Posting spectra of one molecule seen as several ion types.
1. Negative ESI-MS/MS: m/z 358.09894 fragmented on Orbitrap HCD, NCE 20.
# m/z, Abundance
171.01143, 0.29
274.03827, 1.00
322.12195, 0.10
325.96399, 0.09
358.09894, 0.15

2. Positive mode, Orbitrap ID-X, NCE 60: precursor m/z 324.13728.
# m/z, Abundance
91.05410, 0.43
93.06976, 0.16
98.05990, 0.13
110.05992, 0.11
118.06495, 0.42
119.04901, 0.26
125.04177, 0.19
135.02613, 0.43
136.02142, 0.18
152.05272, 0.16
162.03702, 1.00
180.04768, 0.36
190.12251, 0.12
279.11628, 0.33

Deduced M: 323.1295 from 358.09894 as [M+Cl]-, 323.1300 from 324.13728 as [M+H]+.
- what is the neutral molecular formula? C15H21N3O3S
- What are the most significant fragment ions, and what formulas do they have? from the [M+Cl]- precursor, 322.12195 C15H20N3O3S-
- Predicted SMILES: NC(=O)C1(O)CCN(C(=O)c2scnc2C2CCCC2)CC1
